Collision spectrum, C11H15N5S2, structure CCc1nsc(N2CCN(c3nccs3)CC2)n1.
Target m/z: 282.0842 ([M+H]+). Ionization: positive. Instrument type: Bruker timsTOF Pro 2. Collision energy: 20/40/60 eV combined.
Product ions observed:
86.0062 : 5
88.0211 : 5
100.0220 : 11
101.0178 : 14
111.0014 : 6
113.0174 : 4
115.0330 : 5
127.0333 : 41
153.0490 : 19
156.0597 : 20
195.0705 : 5
282.0843 : 100
Ion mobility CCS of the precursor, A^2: 164.7
